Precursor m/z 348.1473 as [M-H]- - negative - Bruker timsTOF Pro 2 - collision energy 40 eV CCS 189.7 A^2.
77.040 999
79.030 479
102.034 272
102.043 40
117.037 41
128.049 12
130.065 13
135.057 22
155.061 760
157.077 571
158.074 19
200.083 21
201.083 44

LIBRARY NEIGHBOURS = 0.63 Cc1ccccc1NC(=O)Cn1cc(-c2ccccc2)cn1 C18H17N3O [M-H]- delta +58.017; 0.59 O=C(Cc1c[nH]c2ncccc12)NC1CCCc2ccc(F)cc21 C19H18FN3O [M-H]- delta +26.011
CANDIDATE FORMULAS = C13H25Cl2N7 (-0.8 ppm), C19H19N5O2 (+2.0 ppm), C17H24N3O3P (-2.7 ppm), C14H20ClN9 (+4.5 ppm), C24H19N3 (-9.5 ppm); 55 CHNOPSFCl formulas within 10 ppm
FORMULA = C19H19N5O2
FRAGMENTS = 157.077 C10H9N2-, 155.061 C10H7N2-, 102.034 C7H4N-, 79.030 C4H3N2-, 77.040 C6H5-
GROUPS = amide, urea, benzene ring, pyrazole
SMILES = NC(=O)Nc1ccc(CNC(=O)C(c2ccccc2)n2cccn2)cc1
